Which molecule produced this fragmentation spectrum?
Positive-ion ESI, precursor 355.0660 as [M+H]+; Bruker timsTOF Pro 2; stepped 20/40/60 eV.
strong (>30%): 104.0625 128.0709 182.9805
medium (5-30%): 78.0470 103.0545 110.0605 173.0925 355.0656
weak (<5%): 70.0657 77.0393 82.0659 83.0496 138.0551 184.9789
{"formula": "C15H19BrN2O3", "groups": "carboxylic acid, amide, tertiary amine, benzene ring, pyrrolidine, aryl bromide", "smiles": "CC(NC(=O)CN1CCC(C(=O)O)C1)c1ccc(Br)cc1"}
